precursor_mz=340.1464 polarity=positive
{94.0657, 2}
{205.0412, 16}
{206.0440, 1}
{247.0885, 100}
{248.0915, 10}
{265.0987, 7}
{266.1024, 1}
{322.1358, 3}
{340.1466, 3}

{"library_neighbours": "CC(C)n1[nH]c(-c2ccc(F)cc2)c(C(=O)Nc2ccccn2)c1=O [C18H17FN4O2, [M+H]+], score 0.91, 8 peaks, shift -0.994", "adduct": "[M+H]+", "neutral_mass": "339.1383", "formula": "C19H18FN3O2", "precursor_ion": "C19H19FN3O2+", "fragments": "247.0885 C13H12FN2O2+, 205.0412 C10H6FN2O2+", "smiles": "CC(C)n1[nH]c(-c2ccc(F)cc2)c(C(=O)Nc2ccccc2)c1=O", "name": "5-(4-fluorophenyl)-3-oxo-N-phenyl-2-(propan-2-yl)-2,3-dihydro-1H-pyrazole-4-carboxamide", "instrument": "Bruker timsTOF Pro 2", "collision_energy": "20 eV", "ccs": "183.5"}
